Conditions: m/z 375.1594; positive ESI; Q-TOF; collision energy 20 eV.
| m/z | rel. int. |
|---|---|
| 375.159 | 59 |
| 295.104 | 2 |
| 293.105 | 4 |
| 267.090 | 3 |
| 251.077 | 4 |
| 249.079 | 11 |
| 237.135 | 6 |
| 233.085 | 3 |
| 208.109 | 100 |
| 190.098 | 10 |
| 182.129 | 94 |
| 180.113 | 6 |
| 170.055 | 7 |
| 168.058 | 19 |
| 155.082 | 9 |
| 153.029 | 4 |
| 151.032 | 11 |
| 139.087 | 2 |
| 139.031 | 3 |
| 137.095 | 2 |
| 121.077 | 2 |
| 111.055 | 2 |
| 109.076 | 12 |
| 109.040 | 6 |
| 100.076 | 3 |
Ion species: [M+H]+
Neutral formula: C19H23ClN4O2
What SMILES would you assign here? Cn1cc(C2(C)CN(C(=O)NC3CC3c3ccc(Cl)cc3)CCO2)cn1
State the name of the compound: N-[(1R,2S)-2-(4-chlorophenyl)cyclopropyl]-2-methyl-2-(1-methyl-1H-pyrazol-4-yl)morpholine-4-carboxamide
